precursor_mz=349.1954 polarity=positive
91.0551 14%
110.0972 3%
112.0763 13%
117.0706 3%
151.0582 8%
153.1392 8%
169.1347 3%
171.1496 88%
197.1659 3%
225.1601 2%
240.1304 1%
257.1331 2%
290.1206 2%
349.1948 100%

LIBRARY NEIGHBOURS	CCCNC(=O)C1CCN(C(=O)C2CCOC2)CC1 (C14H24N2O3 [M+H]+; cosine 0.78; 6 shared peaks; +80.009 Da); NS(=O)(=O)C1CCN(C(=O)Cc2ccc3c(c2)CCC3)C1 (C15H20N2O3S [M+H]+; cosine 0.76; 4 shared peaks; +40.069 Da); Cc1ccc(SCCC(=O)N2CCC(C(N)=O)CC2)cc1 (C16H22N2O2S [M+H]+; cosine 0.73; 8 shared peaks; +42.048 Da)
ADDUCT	[M+H]+
FORMULA	C19H28N2O2S
DIAGNOSTIC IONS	91.0551 = benzyl/tropylium
SMILES	CCCNC(=O)C1CCN(C(=O)C(C)SCc2ccccc2)CC1
INSTRUMENT	Bruker timsTOF Pro 2
COLLISION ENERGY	20 eV
CCS	183.6
